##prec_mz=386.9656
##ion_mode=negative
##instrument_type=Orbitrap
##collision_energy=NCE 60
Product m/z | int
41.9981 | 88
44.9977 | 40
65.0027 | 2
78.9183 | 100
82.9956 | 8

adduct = [M+HCOO]-
fragments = 82.9956 C4H3S-, 78.9183 Br-, 41.9981 CNO-
diagnostic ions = 78.9183 = bromide, 41.9981 = cyanate
formula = C12H11BrN2O3S
rdbe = 8
groups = amide; furan; thiophene; aryl bromide
smiles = O=C(NCCNC(=O)c1cccs1)c1ccc(Br)o1
name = 5-bromo-N-{2-[(2-thienylcarbonyl)amino]ethyl}-2-furamide
